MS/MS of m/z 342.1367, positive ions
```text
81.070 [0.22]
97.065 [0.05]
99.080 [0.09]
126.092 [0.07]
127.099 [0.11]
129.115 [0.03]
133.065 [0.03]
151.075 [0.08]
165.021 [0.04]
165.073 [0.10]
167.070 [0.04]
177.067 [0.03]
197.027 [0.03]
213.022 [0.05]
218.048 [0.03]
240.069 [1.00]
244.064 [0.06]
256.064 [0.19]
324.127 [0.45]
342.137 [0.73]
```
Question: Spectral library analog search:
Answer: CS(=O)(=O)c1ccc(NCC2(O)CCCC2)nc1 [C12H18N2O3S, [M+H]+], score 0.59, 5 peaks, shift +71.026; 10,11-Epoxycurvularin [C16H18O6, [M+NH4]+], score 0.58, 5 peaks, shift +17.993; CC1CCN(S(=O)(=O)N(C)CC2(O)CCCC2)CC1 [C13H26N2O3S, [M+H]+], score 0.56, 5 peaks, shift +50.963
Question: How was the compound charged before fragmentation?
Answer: [M+H]+
Question: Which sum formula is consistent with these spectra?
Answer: C16H23NO5S
Question: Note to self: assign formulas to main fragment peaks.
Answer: 324.127 C16H22NO4S+; 256.064 C11H14NO4S+; 240.069 C11H14NO3S+; 151.075 C9H11O2+; 127.099 C7H13NO+; 126.092 C7H12NO+; 99.080 C6H11O+; 81.070 C6H9+
Question: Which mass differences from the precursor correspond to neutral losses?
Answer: H2O (water) to 324.127
Question: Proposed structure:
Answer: O=S(=O)(c1cc(C(=O)O)cc(C)c1C)N(C)CC1CCCOC1
Question: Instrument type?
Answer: Orbitrap ID-X
Question: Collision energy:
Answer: NCE 20
